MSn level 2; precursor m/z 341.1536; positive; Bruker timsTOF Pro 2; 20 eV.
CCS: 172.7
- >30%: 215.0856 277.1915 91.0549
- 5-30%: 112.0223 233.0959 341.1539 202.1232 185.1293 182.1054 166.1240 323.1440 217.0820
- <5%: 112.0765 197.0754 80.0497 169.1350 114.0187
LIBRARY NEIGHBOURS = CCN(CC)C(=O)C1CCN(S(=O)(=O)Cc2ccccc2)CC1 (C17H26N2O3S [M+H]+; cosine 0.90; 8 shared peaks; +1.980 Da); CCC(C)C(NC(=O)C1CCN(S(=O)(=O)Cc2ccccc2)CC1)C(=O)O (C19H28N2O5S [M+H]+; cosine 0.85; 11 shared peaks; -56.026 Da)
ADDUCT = [M+H]+
CANDIDATE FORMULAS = C9H24N8O2S2 (-0.1 ppm), C16H30ClFS2 (+0.5 ppm), C16H24N2O4S (+1.9 ppm), C15H27Cl2FN2O (-6.2 ppm), C12H26ClN4O3P (+9.5 ppm); 59 CHNOPSFCl formulas within 10 ppm
FORMULA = C16H24N2O4S
DIAGNOSTIC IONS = 91.0549 = benzyl/tropylium
NAME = N-(3-hydroxypropyl)-1-phenylmethanesulfonylpiperidine-4-carboxamide
SMILES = O=C(NCCCO)C1CCN(S(=O)(=O)Cc2ccccc2)CC1
